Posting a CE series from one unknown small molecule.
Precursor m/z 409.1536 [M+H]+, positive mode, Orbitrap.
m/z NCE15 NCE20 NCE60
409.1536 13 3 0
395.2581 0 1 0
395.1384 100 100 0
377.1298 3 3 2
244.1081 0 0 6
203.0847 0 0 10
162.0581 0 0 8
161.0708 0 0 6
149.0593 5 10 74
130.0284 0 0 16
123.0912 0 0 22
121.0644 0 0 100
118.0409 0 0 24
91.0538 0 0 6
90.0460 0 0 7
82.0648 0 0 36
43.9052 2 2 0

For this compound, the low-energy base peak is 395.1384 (C17H23N4O5S+) and the high-energy base peak is 121.0644 (C8H9O+).
{"formula": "C18H24N4O5S", "smiles": "COC(=O)c1ccc(Cn2nc(C3CCN(S(C)(=O)=O)CC3)n(C)c2=O)cc1"}
